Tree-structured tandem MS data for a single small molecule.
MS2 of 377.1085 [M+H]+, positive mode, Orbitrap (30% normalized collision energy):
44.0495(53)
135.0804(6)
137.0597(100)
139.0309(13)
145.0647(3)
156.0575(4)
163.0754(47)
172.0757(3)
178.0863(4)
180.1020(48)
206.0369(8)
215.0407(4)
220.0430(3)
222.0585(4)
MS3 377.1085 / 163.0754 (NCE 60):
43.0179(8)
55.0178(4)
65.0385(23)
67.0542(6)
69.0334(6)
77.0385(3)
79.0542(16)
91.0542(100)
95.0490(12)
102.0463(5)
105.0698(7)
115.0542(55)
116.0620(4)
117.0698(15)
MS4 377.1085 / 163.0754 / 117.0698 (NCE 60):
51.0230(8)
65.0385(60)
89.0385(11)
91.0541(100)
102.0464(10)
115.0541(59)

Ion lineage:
C19H22ClN2O2S+, minus C9H11ClN2S gives C10H11O2+, minus CH2O2 gives C9H9+
formula	C19H21ClN2O2S
class	Benzazepines
smiles	Oc1cc2c(cc1O)CN(C(=S)NCCc1ccc(Cl)cc1)CCC2
name	TO0A0464
